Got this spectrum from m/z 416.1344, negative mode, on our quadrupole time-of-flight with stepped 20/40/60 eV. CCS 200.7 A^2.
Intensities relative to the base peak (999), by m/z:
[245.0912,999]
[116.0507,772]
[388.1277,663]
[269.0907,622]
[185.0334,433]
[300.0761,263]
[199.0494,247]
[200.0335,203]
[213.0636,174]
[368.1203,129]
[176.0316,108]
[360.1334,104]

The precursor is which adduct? [M-H]-. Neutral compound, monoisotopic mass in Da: 417.1413. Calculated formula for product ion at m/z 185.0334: C8H4F3N2-. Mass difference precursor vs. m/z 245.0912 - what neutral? C9H5N3O. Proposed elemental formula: C20H18F3N5O2. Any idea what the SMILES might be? c1ccccc1-n1cc(C(=O)Nc2cc(C(F)(F)F)ccc2N2CCOCC2)nn1.
